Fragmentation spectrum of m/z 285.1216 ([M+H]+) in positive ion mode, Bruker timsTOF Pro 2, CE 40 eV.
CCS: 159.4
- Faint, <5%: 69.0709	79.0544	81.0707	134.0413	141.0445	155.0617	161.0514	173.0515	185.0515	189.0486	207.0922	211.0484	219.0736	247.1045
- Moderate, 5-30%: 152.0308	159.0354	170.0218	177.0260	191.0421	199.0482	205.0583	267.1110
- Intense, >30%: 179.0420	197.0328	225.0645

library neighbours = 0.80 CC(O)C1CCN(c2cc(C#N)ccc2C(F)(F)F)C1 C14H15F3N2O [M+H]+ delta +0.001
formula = C14H15F3N2O
smiles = CC1CCN(c2cc(C#N)ccc2C(F)(F)F)CC1O
